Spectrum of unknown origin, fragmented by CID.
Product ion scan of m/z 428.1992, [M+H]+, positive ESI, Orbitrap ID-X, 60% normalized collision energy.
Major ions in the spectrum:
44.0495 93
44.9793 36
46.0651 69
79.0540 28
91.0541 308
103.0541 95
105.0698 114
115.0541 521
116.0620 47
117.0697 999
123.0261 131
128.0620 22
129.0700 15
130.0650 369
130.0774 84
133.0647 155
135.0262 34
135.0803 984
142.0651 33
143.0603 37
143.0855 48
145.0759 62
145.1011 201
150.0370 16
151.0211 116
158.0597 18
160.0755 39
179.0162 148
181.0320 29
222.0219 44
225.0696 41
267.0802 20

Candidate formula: C23H29N3O3S. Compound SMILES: CN(C)S(=O)(=O)c1cccc2c1CCN(C(=O)NCC1(Cc3ccccc3)CC1)C2.
